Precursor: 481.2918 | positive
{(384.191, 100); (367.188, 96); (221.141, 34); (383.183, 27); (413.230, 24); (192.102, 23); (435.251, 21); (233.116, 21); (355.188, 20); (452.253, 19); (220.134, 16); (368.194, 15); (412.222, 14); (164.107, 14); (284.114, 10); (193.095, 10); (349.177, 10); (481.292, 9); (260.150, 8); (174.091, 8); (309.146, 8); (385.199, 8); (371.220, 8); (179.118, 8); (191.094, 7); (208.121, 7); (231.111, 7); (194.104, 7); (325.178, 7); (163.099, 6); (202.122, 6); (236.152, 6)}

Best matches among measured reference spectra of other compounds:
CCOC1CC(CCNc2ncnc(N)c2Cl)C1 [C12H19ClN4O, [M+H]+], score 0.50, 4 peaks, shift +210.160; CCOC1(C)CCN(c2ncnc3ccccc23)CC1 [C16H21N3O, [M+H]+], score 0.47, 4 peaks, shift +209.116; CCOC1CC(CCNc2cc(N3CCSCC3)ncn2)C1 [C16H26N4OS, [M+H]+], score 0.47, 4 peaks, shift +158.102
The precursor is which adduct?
[M+H]+
Formula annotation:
C26H36N6O3
Give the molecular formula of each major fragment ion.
384.191 C19H24N6O3+; 383.183 C19H23N6O3+; 367.188 C19H23N6O2+
Compound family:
Piperidines / Phenylpiperidines
Groups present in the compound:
lactam; alcohol; aniline nitrogen; benzene ring; piperidine; pyrimidine
Identity:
Mps1-IN-2
Q: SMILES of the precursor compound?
CCOc1cc(N2CCC(O)CC2)ccc1Nc1ncc2c(n1)N(C1CCCC1)CCC(=O)N2C
Which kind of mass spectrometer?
Orbitrap ID-X
Collision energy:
NCE 60
